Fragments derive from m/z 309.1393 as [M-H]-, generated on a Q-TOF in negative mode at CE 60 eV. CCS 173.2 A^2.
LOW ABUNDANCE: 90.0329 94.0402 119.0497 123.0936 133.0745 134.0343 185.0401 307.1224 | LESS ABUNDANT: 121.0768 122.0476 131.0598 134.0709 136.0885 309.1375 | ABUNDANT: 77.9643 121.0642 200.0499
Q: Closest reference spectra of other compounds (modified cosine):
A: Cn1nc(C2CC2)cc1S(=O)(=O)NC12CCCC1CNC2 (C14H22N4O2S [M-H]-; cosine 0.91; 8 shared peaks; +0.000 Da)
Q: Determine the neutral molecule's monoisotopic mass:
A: 310.1463
Q: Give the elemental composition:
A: C14H22N4O2S
Q: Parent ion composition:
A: C14H21N4O2S-
Q: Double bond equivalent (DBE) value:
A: 6
Q: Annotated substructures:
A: secondary amine; sulfonamide; pyrrolidine; pyrazole
Q: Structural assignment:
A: C1CC1c1cc(S(=O)(=O)NC23CCCC2NCC3)n(C)n1
Q: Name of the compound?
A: 3-cyclopropyl-1-methyl-N-{octahydrocyclopenta[b]pyrrol-3a-yl}-1H-pyrazole-5-sulfonamide
